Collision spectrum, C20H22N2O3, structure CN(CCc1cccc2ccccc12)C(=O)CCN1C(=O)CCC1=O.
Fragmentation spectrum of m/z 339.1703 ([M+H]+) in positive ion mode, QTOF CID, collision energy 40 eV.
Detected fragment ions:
84.0452 [2] "C4H6NO+" | 112.0397 [7] "C5H6NO2+" | 126.0554 [20] "C6H8NO2+" | 129.0704 [3] "C10H9+" | 153.0700 [6] "C12H9+" | 154.0504 [35] "C7H8NO3+" | 154.0773 [6] "C12H10+" | 155.0860 [100] "C12H11+" | 186.1290 [5] "C13H16N+"
CCS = 173.3
